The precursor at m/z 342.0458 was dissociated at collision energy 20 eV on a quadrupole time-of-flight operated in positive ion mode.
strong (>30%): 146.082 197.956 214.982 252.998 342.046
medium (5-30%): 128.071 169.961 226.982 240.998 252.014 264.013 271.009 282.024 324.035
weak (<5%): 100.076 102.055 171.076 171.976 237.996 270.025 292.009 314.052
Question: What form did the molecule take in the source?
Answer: [M+H]+
Question: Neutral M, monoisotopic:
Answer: 341.0375
Question: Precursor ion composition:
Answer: C13H17BrN3O3+
Question: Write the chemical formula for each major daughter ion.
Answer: 252.998 C10H10BrN2O+; 226.982 C8H8BrN2O+; 214.982 C7H8BrN2O+; 197.956 C7H5BrNO+; 128.071 C6H10NO2+
Question: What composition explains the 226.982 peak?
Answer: C8H8BrN2O+
Question: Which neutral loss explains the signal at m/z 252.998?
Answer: C3H7NO2
Question: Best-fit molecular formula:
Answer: C13H16BrN3O3
Question: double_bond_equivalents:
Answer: 7
Question: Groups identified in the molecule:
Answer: amide; methoxy; pyridine; aryl bromide
Question: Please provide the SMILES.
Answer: COCC(=O)NC1CN(C(=O)c2nc(C)ccc2Br)C1
